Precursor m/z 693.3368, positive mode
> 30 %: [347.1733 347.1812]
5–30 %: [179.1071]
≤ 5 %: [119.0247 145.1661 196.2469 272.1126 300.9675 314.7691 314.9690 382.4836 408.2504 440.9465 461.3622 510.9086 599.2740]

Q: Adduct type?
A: [2M+H]+
Q: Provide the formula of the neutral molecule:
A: C17H22N4O4
Q: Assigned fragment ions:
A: 179.1071 C11H15O2+
Q: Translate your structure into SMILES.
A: CCOc1ccc(C(COC)NC(=O)Nc2cncnc2OC)cc1
Q: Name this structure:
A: 3-[1-(4-ethoxyphenyl)-2-methoxyethyl]-1-(4-methoxypyrimidin-5-yl)urea
Q: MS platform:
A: Bruker timsTOF Pro 2
Q: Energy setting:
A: 40 eV
Q: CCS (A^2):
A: 261.7
